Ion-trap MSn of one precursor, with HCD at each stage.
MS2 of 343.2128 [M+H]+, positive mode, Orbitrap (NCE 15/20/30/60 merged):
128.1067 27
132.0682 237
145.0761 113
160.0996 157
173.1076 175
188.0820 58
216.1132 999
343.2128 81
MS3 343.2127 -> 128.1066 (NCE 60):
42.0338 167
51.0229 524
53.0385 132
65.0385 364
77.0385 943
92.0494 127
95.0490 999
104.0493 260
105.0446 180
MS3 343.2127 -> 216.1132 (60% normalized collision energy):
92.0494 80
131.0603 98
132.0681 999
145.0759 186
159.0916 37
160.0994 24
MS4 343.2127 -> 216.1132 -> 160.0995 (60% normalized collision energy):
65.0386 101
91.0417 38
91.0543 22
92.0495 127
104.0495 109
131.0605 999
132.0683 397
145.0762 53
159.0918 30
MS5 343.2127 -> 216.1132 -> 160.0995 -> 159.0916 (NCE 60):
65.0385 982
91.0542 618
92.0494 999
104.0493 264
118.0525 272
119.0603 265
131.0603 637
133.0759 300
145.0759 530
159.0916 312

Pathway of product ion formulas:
C19H27N4O2+ -(C12H13N3O)-> C7H14NO+
C19H27N4O2+ -(C7H13NO)-> C12H14N3O+ -(C2H2NO)-> C10H12N2+ -(H)-> C10H11N2+
Question: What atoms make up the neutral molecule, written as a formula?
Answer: C19H26N4O2
Question: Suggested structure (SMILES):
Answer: CCn1c(CCNC(=O)N2CCC3(CCO3)CC2)nc2ccccc21
